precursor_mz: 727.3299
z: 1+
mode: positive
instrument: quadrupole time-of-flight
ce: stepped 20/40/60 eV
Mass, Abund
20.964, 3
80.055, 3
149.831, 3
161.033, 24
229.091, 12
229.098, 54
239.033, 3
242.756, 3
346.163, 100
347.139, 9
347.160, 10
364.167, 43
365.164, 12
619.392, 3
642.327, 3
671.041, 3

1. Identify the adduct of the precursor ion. [2M+H]+
2. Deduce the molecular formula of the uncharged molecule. C18H25N3O3S
3. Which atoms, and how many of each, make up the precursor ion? C36H51N6O6S2+
4. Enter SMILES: CSC(CO)C(C)NC(=O)c1ccc2c(c1)[nH]c(=O)n2C1CCCC1
5. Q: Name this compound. 1-cyclopentyl-N-[4-hydroxy-3-(methylsulfanyl)butan-2-yl]-2-oxo-2,3-dihydro-1H-1,3-benzodiazole-5-carboxamide
